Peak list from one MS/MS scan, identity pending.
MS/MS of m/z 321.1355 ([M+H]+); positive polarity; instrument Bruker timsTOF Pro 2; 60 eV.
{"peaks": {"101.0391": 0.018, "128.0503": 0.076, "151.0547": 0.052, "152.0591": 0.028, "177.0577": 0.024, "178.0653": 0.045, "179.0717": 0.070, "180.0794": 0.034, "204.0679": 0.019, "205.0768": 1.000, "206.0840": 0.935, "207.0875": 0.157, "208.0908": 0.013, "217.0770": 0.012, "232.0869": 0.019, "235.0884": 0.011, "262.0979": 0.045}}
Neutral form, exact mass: 320.1273. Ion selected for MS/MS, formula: C18H17N4O2+. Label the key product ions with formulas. 262.0979 C16H12N3O+, 206.0840 C14H10N2+, 205.0768 C14H9N2+, 128.0503 C9H6N+. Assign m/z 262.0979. C16H12N3O+. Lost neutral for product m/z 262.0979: C2H5NO. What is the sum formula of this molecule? C18H16N4O2. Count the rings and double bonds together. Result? 13. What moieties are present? amide, benzene ring, pyridine. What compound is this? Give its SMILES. CNC(=O)CNC(=O)c1cc(-c2cccnc2)nc2ccccc12.
